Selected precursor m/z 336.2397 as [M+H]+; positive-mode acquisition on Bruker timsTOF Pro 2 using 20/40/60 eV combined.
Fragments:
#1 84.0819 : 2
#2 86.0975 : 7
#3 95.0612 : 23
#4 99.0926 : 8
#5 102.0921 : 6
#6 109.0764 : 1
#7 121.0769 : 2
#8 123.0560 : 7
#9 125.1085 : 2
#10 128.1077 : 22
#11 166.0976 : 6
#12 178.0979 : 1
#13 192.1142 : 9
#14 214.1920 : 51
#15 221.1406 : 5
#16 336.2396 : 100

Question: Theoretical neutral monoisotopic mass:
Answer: 335.2321
Question: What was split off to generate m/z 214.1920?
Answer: C6H6N2O
Question: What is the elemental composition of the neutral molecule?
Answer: C17H29N5O2
Question: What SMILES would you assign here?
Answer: CCN1CCOC(CN2CCN(C(=O)Cc3cc(C)[nH]n3)CC2)C1
Question: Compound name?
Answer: 1-{4-[(4-ethylmorpholin-2-yl)methyl]piperazin-1-yl}-2-(5-methyl-1H-pyrazol-3-yl)ethan-1-one
